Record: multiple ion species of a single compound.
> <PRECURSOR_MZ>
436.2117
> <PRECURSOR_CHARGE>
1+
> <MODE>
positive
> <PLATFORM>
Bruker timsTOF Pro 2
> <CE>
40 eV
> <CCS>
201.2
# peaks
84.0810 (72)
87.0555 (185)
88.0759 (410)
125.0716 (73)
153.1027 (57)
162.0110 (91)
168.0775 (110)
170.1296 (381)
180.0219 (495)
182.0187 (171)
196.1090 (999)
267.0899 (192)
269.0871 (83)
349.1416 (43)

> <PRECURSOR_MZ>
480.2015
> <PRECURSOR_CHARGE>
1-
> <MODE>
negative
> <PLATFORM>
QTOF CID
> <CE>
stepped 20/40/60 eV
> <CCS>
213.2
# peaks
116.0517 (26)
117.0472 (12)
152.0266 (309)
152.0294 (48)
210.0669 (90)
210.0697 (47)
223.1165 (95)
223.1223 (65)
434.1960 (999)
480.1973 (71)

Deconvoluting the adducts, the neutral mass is 435.2044 from 436.2117 as [M+H]+, 435.2033 from 480.2015 as [M+HCOO]-.
{"formula": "C21H30ClN5O3", "fragments": "from the [M+H]+ precursor, 267.0899 C13H16ClN2O2+; 196.1090 C9H14N3O2+; 180.0219 C9H7ClNO+; 170.1296 C8H16N3O+; 88.0759 C4H10NO+", "smiles": "C(=O)(NCC(c1ccc(Cl)cc1)N1CCOCC1)N1CCC(N2CCNC2=O)CC1"}
